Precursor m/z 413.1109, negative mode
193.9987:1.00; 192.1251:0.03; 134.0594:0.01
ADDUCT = [M-H]-
FORMULA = C17H18ClF3N6O
PRECURSOR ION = C17H17ClF3N6O-
FRAGMENTS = 193.9987 C7H4ClF3N-
SMILES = c1(N2CCN(C)CC2)ncc(NC(=O)Nc2ccc(Cl)c(C(F)(F)F)c2)cn1
INSTRUMENT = Orbitrap ID-X, MSn scans merged into one pseudo-MS2
COLLISION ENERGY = merged NCE 20/30/40/60
